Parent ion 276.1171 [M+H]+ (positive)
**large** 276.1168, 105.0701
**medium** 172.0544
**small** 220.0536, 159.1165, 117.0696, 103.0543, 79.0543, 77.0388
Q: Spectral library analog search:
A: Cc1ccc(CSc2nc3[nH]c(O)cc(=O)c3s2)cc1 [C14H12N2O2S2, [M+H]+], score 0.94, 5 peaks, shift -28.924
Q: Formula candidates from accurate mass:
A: C14H17N3OS (+2.1 ppm), C11H15F6N (-3.8 ppm), C12H22NO2PS (-3.9 ppm), C10H17N3O6 (-6.9 ppm); 25 CHNOPSFCl formulas within 10 ppm
Q: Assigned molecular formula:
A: C14H17N3OS
Q: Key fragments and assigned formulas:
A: 172.0544 C6H10N3OS+; 105.0701 C8H9+
Q: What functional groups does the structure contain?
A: thioether; benzene ring
Q: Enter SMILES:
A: C=C(C)CSc1n[nH]c(=O)n1CCc1ccccc1
Q: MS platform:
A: Bruker timsTOF Pro 2
Q: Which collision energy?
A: 20 eV
Q: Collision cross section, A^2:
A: 158.0
